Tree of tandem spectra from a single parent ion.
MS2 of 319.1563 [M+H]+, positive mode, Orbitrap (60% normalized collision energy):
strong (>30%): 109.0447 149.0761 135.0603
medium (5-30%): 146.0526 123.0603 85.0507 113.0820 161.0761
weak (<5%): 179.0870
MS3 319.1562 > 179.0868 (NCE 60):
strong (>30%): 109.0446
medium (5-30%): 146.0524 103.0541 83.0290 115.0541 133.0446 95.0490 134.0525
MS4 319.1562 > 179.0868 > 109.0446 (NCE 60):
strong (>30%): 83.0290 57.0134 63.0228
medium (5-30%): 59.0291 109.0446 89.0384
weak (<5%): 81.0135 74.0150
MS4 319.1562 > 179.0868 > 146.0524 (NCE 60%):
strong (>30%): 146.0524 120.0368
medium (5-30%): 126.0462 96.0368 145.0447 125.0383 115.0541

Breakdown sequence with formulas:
C16H20FN4O2+ -(C5H8N4O)-> C11H12FO+ -(C4H6O)-> C7H6F+
C16H20FN4O2+ -(C5H8N4O)-> C11H12FO+ -(CH5O)-> C10H7F+
1. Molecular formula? C16H19FN4O2
2. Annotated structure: CCn1cnnc1NC(=O)C1(c2cccc(F)c2)CCOCC1
